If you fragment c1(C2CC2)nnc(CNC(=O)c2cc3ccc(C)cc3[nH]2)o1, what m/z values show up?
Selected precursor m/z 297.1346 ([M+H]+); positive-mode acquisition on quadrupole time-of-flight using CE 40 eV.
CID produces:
big peaks, 30-100%: 158.0613
mid-size peaks, 5-30%: 104.0577,103.0566,91.0539
CCS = 243.2
